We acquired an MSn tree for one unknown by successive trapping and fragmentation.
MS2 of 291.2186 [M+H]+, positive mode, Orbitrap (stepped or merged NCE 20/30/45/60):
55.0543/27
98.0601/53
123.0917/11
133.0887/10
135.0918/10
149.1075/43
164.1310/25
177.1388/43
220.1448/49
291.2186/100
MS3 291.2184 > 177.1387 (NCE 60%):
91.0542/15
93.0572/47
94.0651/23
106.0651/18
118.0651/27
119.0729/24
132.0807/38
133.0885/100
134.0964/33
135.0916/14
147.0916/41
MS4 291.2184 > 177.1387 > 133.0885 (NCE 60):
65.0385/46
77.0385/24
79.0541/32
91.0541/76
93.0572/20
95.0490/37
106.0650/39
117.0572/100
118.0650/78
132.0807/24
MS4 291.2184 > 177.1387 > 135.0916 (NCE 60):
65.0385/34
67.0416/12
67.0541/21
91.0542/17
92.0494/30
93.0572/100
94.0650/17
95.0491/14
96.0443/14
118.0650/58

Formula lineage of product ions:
C16H27N4O+ -(C5H10N2O)-> C11H17N2+ -(C2H6N)-> C9H11N+
C16H27N4O+ -(C5H10N2O)-> C11H17N2+ -(C3H6)-> C8H11N2+
1. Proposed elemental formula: C16H26N4O
2. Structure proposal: CN(C)c1ccc(C(C)(C)CNC(=O)N2CCCC2)cn1
